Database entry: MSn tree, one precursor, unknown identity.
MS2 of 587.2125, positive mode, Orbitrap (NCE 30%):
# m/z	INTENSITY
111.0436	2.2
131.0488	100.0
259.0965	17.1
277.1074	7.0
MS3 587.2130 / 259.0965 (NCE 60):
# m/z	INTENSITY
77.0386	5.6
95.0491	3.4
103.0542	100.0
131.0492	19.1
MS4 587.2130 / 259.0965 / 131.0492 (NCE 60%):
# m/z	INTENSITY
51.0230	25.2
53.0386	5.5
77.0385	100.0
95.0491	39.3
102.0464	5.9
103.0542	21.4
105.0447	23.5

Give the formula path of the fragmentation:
C30H35O12+, minus C15H20O8 gives C15H15O4+, minus C6H8O3 gives C9H7O+
ADDUCT	[M+H]+
FORMULA	C30H34O12
CLASS	Phenylpropanoids and polyketides > Cinnamic acids and derivatives > Cinnamic acid esters
SMILES	CC1OC(OCC2OC(OC(=O)C=Cc3ccccc3)C(O)C(O)C2O)C(OC(=O)C=Cc2ccccc2)C(O)C1O
